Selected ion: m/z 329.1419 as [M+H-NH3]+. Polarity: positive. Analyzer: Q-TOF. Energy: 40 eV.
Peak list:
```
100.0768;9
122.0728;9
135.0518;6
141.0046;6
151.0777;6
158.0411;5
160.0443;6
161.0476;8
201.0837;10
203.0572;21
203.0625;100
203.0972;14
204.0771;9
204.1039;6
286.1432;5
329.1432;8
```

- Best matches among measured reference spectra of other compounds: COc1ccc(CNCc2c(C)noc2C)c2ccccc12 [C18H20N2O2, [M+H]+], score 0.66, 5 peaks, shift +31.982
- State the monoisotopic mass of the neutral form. 345.1601
- Formulas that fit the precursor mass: C16H27NO5S (+0.5 ppm), C17H20FN5O2 (+3.1 ppm), C12H21ClFN9 (+5.6 ppm); 48 CHNOPSFCl formulas within 10 ppm
- Formula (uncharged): C17H20FN5O2
- For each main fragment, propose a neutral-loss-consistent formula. 203.0625 C11H8FN2O+, 203.0572 C9H7N4O2+, 160.0443 C9H5FN2+, 158.0411 C10H5FN+, 100.0768 C5H10NO+
- In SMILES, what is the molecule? Cc1cc(C(=O)N2CCCN(C(N)=O)CC2)nn1-c1cccc(F)c1
